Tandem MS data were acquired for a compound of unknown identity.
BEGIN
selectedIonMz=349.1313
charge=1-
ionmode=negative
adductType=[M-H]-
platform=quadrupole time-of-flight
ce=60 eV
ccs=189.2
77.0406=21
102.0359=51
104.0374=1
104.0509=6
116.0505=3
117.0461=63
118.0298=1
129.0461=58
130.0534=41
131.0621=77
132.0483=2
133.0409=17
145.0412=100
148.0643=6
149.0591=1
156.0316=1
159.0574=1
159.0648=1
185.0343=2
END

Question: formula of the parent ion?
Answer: C19H17N4O3-
Question: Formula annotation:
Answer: C19H18N4O3
Question: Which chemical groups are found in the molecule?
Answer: amide, benzene ring
Question: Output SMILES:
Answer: c1nc2ccccc2n(CC(=O)Nc2ccc(N(C)C(C)=O)cc2)c1=O
